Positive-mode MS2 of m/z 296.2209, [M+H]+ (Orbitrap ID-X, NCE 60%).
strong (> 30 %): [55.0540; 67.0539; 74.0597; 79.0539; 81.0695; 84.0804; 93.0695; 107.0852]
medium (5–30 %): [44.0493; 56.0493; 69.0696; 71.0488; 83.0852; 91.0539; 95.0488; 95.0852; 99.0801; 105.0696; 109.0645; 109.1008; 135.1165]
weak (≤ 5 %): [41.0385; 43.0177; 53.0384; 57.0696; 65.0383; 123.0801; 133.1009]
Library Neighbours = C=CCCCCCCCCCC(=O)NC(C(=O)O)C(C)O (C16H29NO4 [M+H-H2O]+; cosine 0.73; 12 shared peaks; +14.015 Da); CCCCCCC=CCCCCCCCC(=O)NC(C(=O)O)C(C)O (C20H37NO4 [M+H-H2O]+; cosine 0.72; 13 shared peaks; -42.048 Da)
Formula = C17H29NO3
Smiles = CC(O)(CC(=O)NC1CCOC2(CCCCC2)C1)C1CC1
